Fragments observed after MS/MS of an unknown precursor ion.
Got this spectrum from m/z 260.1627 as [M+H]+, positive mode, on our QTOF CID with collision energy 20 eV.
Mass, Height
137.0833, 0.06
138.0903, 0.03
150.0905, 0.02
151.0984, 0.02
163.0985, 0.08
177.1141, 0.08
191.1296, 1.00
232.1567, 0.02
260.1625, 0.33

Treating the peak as [M+H]+ leaves a neutral of 260.1627 - 1.0073 = 259.1554 Da.
Mass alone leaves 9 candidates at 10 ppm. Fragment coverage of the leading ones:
C9H18FN7O -1.0 ppm, 88%
C12H17N7 +3.4 ppm, 100%
C9H21N7S -9.6 ppm, 10%
Of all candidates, C12H17N7 explains the product ions best (+3.4 ppm, RDBE 8).
Explained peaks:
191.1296 C10H15N4+, loss of C2H3N3
177.1141 C9H13N4+, loss of C3H5N3
163.0985 C8H11N4+, loss of C4H7N3
138.0903 C6H10N4+, loss of C6H8N3
137.0833 C6H9N4+, loss of C6H9N3
Fragment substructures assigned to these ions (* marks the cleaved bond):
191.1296 *C1CCCN(c2cc(NC)ncn2)C1
Assigned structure CNc1cc(N2CCCC(n3ccnn3)C2)ncn1; molecular formula C12H17N7.
